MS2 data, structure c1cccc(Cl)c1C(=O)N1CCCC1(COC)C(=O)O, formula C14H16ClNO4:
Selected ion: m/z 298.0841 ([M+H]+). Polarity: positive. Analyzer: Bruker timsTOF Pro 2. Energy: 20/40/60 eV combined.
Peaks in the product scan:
strong (>30%): 138.996 [C7H4ClO+] 111.000 [C6H4Cl+] 266.059 [C13H13ClNO3+]
medium (5-30%): 252.080 [C13H15ClNO2+] 114.092 [C6H12NO+]
weak (<5%): 75.023 [C6H3+] 298.085 [C14H17ClNO4+]
